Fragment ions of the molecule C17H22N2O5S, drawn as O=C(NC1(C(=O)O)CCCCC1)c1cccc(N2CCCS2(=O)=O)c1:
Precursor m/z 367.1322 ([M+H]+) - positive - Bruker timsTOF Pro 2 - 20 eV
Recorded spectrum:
Ion m/z | intensity | Annotation
224.0382 | 100 | C10H10NO3S+
321.1272 | 74 | C16H21N2O3S+
367.1331 | 20 | C17H23N2O5S+
98.0972 | 14 | C6H12N+
349.1224 | 6 | C17H21N2O4S+
241.0648 | 4 | C10H13N2O3S+
Ion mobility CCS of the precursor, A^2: 179.1
